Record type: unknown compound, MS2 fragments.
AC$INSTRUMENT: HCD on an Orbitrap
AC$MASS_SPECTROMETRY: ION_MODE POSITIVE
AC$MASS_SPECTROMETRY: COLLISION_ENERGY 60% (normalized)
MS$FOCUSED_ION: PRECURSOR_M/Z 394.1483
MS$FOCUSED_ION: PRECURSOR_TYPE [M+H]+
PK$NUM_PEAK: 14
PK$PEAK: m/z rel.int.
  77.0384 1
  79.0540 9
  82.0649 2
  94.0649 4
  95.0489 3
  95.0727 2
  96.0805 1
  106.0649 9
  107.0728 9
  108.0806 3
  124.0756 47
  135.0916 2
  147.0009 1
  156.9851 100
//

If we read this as [M+H]+, the neutral should be 394.1483 - 1.0073 = 393.1410 Da.
There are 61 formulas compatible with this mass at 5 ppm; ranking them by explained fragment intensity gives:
C16H23N7OS2 +1.2 ppm, 100%
C19H22F2N3O2P -1.9 ppm, 100%
C15H25ClFN5O2S +2.2 ppm, 100%
C20H22ClF2N3O -2.3 ppm, 100%
Coverage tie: C20H22ClF2N3O and C16H23N7OS2. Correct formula C20H22ClF2N3O, mass error -2.3 ppm, RDBE 10.
Which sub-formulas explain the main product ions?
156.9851 C7H3ClFO+, loss of C13H20FN3
124.0756 C7H10NO+, loss of C13H13ClF2N2
107.0728 C7H9N+, loss of C13H14ClF2N2O
106.0649 C7H8N+, loss of C13H15ClF2N2O
79.0540 C6H7+, loss of C14H16ClF2N3O
Taken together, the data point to Befiradol (C20H22ClF2N3O; Cc1ccc(CNCC2(F)CCN(C(=O)c3ccc(F)c(Cl)c3)CC2)nc1).
